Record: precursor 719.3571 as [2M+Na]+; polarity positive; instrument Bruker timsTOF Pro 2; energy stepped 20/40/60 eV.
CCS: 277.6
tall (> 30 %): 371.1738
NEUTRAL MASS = 348.1838
FORMULA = C22H24N2O2
RDBE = 12
